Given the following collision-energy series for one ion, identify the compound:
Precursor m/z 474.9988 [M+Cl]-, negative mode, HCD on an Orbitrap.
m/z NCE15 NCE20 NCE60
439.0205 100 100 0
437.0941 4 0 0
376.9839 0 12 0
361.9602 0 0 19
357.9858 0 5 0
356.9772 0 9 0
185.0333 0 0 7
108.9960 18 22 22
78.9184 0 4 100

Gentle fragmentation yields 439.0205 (C17H14BrF2N4O3-) as the main ion, while stronger fragmentation makes 78.9184 (Br-) the main ion.
1. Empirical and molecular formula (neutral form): C17H15BrF2N4O3
2. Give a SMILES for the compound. Cn1cnc2c(F)c(Nc3ccc(Br)cc3F)c(C(=O)NOCCO)cc21
3. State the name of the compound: Binimetinib
